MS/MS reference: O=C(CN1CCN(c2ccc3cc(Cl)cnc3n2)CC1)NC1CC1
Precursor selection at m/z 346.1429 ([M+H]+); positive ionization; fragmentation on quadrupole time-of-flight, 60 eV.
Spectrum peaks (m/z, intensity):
163.0068 = 100 (C8H4ClN2+)
206.0488 = 88 (C10H9ClN3+)
179.0377 = 60
180.0336 = 46 (C8H7ClN3+)
232.0650 = 38 (C12H11ClN3+)
204.0329 = 19 (C10H7ClN3+)
217.0407 = 11
135.9954 = 10
165.0220 = 9 (C8H6ClN2+)
192.0340 = 8 (C9H7ClN3+)
215.0377 = 8 (C12H8ClN2+)
216.0334 = 8 (C11H7ClN3+)
189.0226 = 7 (C10H6ClN2+)
178.0300 = 6
144.0691 = 6
138.0108 = 5
